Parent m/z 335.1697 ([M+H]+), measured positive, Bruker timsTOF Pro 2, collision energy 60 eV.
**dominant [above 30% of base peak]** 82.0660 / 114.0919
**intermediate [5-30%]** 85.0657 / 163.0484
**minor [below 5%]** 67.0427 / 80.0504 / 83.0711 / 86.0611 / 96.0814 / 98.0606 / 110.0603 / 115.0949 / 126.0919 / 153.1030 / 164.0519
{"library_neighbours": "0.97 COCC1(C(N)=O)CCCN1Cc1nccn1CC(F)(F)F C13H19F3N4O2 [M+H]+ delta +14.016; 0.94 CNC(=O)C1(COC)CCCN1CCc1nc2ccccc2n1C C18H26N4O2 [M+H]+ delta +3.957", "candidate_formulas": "C14H21F3N4O2 (+2.3 ppm), C11H23ClN8O2 (-2.5 ppm), C19H21F3N2 (-9.8 ppm); 38 CHNOPSFCl formulas within 10 ppm", "formula": "C14H21F3N4O2", "smiles": "CNC(=O)C1(COC)CCCN1Cc1nccn1CC(F)(F)F"}
